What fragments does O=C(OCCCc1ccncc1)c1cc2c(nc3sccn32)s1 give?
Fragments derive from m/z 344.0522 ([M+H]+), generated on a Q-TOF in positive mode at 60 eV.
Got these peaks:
- S, >30%: 93.0582 [C6H7N+] 118.0657 [C8H8N+] 120.0818 [C8H10N+]
- M, 5-30%: 91.0554 [C7H7+] 92.0505 [C6H6N+] 137.0171 180.9890 [C7H5N2S2+] 206.9687 [C8H3N2OS2+]
